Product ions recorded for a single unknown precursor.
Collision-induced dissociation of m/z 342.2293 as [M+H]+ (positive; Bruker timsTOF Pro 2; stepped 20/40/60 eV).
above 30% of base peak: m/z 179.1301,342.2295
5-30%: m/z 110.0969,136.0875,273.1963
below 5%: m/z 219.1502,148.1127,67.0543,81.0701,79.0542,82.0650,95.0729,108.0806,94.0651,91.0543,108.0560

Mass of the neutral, [M+H]+ basis: 342.2293 - 1.0073 = 341.2220 Da
Candidate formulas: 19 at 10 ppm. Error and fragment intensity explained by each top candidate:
C19H27N5O +1.4 ppm, 100%
C16H28FN5O2 -2.0 ppm, 100%
C18H31NO5 +5.3 ppm, 98%
C19H32FNOS +9.3 ppm, 98%
Rather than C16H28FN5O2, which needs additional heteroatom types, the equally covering C19H27N5O is selected (+1.4 ppm, RDBE 9).
Reading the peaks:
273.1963 C17H25N2O+, loss of C2H3N3
219.1502 C13H19N2O+, loss of C6H9N3
179.1301 C9H15N4+, loss of C10H13NO
136.0875 C7H10N3+, loss of C12H18N2O
110.0969 C7H12N+, loss of C12H16N4O
Note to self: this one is O=C(CN1CCCC(Cn2cncn2)C1)NCCCc1ccccc1, C19H27N5O.
Stereo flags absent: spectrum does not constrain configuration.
